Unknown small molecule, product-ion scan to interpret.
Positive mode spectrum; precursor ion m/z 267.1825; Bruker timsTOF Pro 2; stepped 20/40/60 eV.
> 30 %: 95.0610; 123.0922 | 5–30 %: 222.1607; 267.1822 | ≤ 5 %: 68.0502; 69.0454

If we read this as [M+H]+, the neutral should be 267.1825 - 1.0073 = 266.1752 Da.
Q: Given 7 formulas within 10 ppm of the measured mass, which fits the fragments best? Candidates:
C10H23FN4O3 -0.7 ppm, 15%
C11H27N2O3P -2.7 ppm, 15%
C12H27ClN2O2 -3.3 ppm, 15%
C13H22N4O2 +3.6 ppm, 100%
C12H26O6 +8.6 ppm, 0%
We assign C13H22N4O2, which fits the MS/MS peaks best (+3.6 ppm; RDBE = 5).
Going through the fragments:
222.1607 C12H20N3O+, loss of formamide (or NH3 + CO) (CH3NO)
123.0922 C7H11N2+, loss of C6H12N2O2
95.0610 C5H7N2+, loss of C8H16N2O2
68.0502 C4H6N+, loss of C9H17N3O2
Cleaved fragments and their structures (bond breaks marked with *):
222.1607 *C1C(C)OCCN1CCc1cnn(CC)c1
123.0922 *CCc1cnn(CC)c1
95.0610 *c1cnn(CC)c1
Thus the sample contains (2R,3S)-4-[2-(1-ethyl-1H-pyrazol-4-yl)ethyl]-2-methylmorpholine-3-carboxamide (C13H22N4O2), drawn as CCn1cc(CCN2CCOC(C)C2C(N)=O)cn1.
